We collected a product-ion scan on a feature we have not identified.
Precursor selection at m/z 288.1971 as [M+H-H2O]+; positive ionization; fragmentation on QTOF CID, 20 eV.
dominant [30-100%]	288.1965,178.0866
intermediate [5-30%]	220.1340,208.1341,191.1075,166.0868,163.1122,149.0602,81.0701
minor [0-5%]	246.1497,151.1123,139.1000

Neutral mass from [M+H-H2O]+: 288.1971 + 17.0033 = 305.2004 Da.
Q: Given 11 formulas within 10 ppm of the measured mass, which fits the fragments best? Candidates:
C18H27NO3 +4.2 ppm, 100%
C12H28N5O2P +7.6 ppm, 22%
C11H24FN7O2 +9.3 ppm, 22%
Fragment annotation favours C18H27NO3, with a +4.2 ppm error and RDBE of 6.
Annotated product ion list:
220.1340 C13H18NO2+, loss of C5H8
208.1341 C12H18NO2+, loss of C6H8
191.1075 C12H15O2+, loss of C6H11N
178.0866 C10H12NO2+, loss of C8H14
166.0868 C9H12NO2+, loss of C9H14
163.1122 C11H15O+, loss of C7H11NO
151.1123 C10H15O+, loss of C8H11NO
149.0602 C9H9O2+, loss of C9H17N
81.0701 C6H9+, loss of C12H17NO2
Bond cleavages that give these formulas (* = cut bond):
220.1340 *CNC(=O)COc1cc(C(C)C)ccc1C
208.1341 *NC(=O)COc1cc(C(C)C)ccc1C
191.1075 *C(=O)COc1cc(C(C)C)ccc1C
178.0866 *CNC(=O)COc1cc(*)ccc1C
Match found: C18H27NO3 / Cc1ccc(C(C)C)cc1OCC(=O)NCCC1(CO)CC1
